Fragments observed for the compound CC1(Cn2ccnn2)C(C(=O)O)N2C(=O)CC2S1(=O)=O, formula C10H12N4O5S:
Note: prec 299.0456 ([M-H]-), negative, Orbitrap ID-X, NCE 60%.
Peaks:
68.025 100 C2H2N3-
63.962 11 O2S-
41.003 7 C2HO-
68.998 5 C3HO2-
92.050 4
90.985 4 C2H3O2S-
41.998 4 CNO-
